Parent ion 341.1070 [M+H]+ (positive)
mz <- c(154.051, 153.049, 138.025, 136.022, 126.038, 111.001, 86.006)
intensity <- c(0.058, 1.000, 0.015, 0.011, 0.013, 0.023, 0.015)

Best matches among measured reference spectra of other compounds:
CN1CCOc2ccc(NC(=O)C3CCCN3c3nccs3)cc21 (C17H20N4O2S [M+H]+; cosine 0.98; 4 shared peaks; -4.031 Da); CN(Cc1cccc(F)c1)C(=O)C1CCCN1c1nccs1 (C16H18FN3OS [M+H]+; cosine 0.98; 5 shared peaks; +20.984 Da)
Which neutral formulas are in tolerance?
C17H16N4O2S (+1.0 ppm), C12H20O11 (-2.5 ppm), C22H13FN2O (-4.3 ppm), C11H18F2N4O4S (-5.8 ppm), C17H21FO2S2 (+8.9 ppm); 89 CHNOPSFCl formulas within 10 ppm
Neutral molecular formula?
C17H16N4O2S
Notes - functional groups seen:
benzene ring, pyrrolidine, thiazole
What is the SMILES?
c1csc(N2CCCC2c2nc(-c3ccc4c(c3)CCO4)no2)n1
Which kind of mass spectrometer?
Bruker timsTOF Pro 2
CE:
40 eV
Collision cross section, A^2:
181.1
